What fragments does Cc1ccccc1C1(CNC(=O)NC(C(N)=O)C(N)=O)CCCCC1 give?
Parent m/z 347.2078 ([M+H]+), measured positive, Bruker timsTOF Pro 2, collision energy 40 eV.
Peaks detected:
peak | M/Z | relative abundance
1 | 73.0407 | 100
2 | 77.0397 | 2
3 | 90.0672 | 3
4 | 95.0865 | 2
5 | 105.0705 | 68
6 | 116.0463 | 5
7 | 118.0618 | 47
8 | 119.0500 | 10
9 | 127.0145 | 4
10 | 144.0410 | 3
CCS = 178.0
